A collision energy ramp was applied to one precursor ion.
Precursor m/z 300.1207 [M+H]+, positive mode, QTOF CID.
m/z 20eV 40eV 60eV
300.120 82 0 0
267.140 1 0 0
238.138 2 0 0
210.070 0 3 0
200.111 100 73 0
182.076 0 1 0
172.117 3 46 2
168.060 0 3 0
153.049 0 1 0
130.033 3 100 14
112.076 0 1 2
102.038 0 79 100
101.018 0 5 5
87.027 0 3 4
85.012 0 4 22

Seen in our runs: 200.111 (C10H18NOS+) tops the low-energy scan, 102.038 (C4H8NS+) tops the high-energy scan.
1. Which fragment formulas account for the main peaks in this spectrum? 200.111 C10H18NOS+; 172.117 C9H18NS+; 130.033 C5H8NOS+; 102.038 C4H8NS+; 85.012 C4H5S+
2. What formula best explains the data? C13H21N3OS2
3. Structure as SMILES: Cc1nnc(SC2CCCN(CC(C)(C)C)C2=O)s1
